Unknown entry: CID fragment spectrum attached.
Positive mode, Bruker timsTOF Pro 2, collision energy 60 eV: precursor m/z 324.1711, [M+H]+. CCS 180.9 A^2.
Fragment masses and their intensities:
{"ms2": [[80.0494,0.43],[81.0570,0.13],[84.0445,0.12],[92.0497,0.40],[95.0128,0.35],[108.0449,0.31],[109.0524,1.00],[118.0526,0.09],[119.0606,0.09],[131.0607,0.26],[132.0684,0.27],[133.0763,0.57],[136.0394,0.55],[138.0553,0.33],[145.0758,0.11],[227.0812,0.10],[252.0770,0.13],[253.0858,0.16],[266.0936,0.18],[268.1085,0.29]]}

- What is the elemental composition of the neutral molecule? C19H21N3O2
- Elucidated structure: Cn1cc(C(=O)N2CCN(CC3CC3)c3ccccc32)ccc1=O
- Proper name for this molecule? 5-[4-(cyclopropylmethyl)-1,2,3,4-tetrahydroquinoxaline-1-carbonyl]-1-methyl-1,2-dihydropyridin-2-one
